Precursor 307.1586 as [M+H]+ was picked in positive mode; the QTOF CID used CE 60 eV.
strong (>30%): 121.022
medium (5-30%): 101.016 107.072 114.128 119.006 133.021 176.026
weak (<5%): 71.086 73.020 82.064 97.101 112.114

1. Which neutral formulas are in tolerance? C12H20F2N4O3 (+3.2 ppm), C17H23ClN2O (+4.7 ppm), C7H21ClF2N8O (+6.0 ppm), C10H20ClFN8 (+9.7 ppm); 26 CHNOPSFCl formulas within 10 ppm
2. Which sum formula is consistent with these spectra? C12H20F2N4O3
3. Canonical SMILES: CCC(CC)C(O)CNC(=O)NCc1nc(C(F)F)no1
